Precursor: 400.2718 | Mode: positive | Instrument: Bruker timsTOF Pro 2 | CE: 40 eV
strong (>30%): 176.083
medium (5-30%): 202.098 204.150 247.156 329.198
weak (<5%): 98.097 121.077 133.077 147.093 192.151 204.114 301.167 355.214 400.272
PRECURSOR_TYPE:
[M+H]+
MONOISOTOPIC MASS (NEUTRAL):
399.2634
Elemental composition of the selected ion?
C22H34N5O2+
List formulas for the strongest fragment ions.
329.198 C18H25N4O2+; 247.156 C13H19N4O+; 204.150 C12H18N3+; 202.098 C11H12N3O+; 192.151 C11H18N3+; 176.083 C9H10N3O+; 133.077 C8H9N2+; 121.077 C7H9N2+
State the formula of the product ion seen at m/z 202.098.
C11H12N3O+
Q: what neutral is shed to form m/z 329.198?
C4H9N
Which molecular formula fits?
C22H33N5O2
RDBE:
9
Which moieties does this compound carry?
tertiary amine; aniline nitrogen; urea; pyridine; piperazine; pyrrolidine
SMILES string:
C(C)N1CCN(c2ccc(CNC(=O)N3CC4(CCC4)C4COCC43)cn2)CC1
